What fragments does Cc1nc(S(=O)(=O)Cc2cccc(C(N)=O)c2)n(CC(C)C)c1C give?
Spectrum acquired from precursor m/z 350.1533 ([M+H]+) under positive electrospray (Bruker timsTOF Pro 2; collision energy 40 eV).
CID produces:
strong (>30%): 134.061 [C8H8NO+] 143.028 [C5H7N2OS+] 185.109 213.103
medium (5-30%): 106.066 [C7H8N+] 230.130 241.170 269.166
